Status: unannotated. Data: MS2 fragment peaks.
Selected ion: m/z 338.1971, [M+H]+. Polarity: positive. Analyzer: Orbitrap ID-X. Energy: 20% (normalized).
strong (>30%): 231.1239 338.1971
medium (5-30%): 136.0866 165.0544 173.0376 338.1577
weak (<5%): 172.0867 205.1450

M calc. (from [M+H]+): 338.1971 - 1.0073 = 337.1898 Da
11 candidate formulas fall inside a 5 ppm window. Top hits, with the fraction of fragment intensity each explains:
C19H31NS2 +0.1 ppm, 78%
C11H27N7O3S +0.6 ppm, 83%
C19H23N5O -1.3 ppm, 89%
C16H24FN5O2 -4.7 ppm, 89%
Result: C19H23N5O (-1.3 ppm, RDBE 11). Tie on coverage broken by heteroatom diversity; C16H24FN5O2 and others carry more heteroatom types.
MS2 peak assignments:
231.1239 C12H15N4O+, loss of C7H9N
205.1450 C11H17N4+, loss of C8H7NO
172.0867 C10H10N3+, loss of C9H14N2O
136.0866 C7H10N3+, loss of C12H14N2O
Fragment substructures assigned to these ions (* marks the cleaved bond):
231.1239 *C(=O)N1CC2CN(c3nccc(C)n3)CC2C1
205.1450 *N1CC2CN(c3nccc(C)n3)CC2C1
136.0866 *CN(C*)c1nccc(C)n1
Output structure Cc1ccnc(N2CC3CN(C(=O)Nc4ccccc4C)CC3C2)n1, formula C19H23N5O.
